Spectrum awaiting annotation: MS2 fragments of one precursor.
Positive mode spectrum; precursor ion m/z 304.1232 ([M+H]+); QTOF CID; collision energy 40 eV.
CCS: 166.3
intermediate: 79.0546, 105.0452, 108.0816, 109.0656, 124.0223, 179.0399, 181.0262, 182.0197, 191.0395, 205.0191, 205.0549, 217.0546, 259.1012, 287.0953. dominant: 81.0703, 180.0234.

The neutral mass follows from [M+H]+ as 304.1232 - 1.0073 = 303.1159 Da.
Candidates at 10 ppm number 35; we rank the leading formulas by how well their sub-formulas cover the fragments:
C14H17N5OS +1.8 ppm, 100%
C11H15F2N5O3 +5.4 ppm, 96%
C13H19ClFN3O2 +3.1 ppm, 92%
C16H18ClN3O +6.9 ppm, 92%
Chosen: C14H17N5OS. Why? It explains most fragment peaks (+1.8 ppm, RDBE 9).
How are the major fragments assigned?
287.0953 C14H15N4OS+, loss of ammonia (H3N)
259.1012 C13H15N4S+, loss of formamide (or NH3 + CO) (CH3NO)
191.0395 C8H7N4S+, loss of C6H11NO
180.0234 C7H6N3OS+, loss of C7H12N2
179.0399 C7H7N4S+, loss of C7H11NO
109.0656 C7H9O+, loss of C7H9N5S
105.0452 C6H5N2+, loss of C8H13N3OS
81.0703 C6H9+, loss of C8H9N5OS
79.0546 C6H7+, loss of C8H11N5OS
The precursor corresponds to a C14H17N5OS species with structure CC1CCC(C(N)=O)CN1c1nnc(-c2ccccn2)s1.
